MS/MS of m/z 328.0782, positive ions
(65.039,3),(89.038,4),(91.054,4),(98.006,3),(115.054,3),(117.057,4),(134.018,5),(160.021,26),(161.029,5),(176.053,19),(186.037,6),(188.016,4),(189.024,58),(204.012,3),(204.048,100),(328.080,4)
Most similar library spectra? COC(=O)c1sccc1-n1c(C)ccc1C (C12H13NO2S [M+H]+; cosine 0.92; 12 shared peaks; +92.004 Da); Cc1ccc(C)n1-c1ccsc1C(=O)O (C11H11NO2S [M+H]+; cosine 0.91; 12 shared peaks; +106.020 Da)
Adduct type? [M+H]+
Deduce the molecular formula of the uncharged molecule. C13H17N3O3S2
Note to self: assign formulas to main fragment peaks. 204.048 C11H10NOS+, 189.024 C10H7NOS+, 160.021 C9H6NS+
Inferred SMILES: Cc1ccc(C)n1-c1sccc1C(=O)NCCS(N)(=O)=O
Instrument: Orbitrap ID-X, MSn scans merged into one pseudo-MS2
CE: NCE 20/30/40/60 merged
